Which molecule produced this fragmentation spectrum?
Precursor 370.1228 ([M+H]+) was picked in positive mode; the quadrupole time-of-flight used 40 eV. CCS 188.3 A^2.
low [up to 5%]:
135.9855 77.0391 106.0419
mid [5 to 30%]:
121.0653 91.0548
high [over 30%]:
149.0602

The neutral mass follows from [M+H]+ as 370.1228 - 1.0073 = 369.1155 Da.
Mass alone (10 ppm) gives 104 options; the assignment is C19H19N3O3S, error +2.2 ppm, RDBE 12.
Formulas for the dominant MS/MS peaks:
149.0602 C9H9O2+, loss of C10H11N3OS
135.9855 C6H2NOS+, loss of C13H18N2O2
121.0653 C8H9O+, loss of C11H11N3O2S
91.0548 C7H7+, loss of C12H13N3O3S
77.0391 C6H5+, loss of C13H15N3O3S; phenyl
Interpreted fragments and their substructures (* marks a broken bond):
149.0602 *C(=O)c1ccc(C)c(OC)c1
135.9855 *C(=O)c1sccc1C#N
121.0653 *c1ccc(C)c(OC)c1
91.0548 *c1ccc(C)c(*)c1
Record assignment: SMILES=COc1cc(C(=O)N2CCN(C(=O)c3sccc3C#N)CC2)ccc1C; formula=C19H19N3O3S
